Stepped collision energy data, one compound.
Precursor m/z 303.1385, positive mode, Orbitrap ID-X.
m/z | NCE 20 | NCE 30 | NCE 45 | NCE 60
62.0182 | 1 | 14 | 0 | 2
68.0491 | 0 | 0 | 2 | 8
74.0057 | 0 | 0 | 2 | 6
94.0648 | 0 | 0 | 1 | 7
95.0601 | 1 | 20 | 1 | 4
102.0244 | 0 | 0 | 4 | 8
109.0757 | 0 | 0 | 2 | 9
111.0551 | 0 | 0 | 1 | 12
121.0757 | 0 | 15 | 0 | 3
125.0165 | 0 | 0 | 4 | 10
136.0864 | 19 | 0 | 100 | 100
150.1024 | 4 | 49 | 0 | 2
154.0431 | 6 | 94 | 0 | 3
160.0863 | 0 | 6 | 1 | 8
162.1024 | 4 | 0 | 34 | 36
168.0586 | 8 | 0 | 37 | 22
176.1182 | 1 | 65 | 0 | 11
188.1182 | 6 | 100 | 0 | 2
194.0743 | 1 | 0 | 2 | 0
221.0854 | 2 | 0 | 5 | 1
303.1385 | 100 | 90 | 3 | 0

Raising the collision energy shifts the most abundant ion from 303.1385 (C14H19N6S+) to 136.0864 (C7H10N3+).
1. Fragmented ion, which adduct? [M+H]+
2. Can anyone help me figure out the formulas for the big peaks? 168.0586 C7H10N3S+; 162.1024 C9H12N3+; 154.0431 C6H8N3S+; 150.1024 C8H12N3+; 136.0864 C7H10N3+; 125.0165 C5H5N2S+; 121.0757 C7H9N2+; 95.0601 C5H7N2+
3. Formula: C14H18N6S
4. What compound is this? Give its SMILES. Cc1ccnc(N2CCN(c3nnc(C4CC4)s3)CC2)n1
